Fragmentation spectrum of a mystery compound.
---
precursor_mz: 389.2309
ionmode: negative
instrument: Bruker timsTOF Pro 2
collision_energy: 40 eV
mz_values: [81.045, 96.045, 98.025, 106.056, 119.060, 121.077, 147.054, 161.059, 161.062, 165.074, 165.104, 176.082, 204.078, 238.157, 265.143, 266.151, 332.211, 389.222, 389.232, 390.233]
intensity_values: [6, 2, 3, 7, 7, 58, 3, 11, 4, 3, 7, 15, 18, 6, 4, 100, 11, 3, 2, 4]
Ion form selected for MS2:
[M-H]-
What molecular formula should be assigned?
C19H30N6O3
Which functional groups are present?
amide; lactam; tertiary amine; piperidine; pyrazole
Please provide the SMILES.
CN(C)C(=O)CN1CCC(NC(=O)C2CC(=O)N(C)C2c2ccnn2C)CC1
